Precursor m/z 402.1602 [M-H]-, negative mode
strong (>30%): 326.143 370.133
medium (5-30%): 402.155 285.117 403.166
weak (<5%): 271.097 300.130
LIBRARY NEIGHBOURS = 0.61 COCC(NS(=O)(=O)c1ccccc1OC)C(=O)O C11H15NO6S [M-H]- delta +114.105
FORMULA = C21H26ClN3O3
NEUTRAL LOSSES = CH4O (methanol) to 370.133
SMILES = COC(=O)C1(NC(=O)Cc2c(C)nn(-c3ccc(Cl)cc3)c2C)CCCCC1
INSTRUMENT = Bruker timsTOF Pro 2
COLLISION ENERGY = stepped 20/40 eV
CCS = 201.4
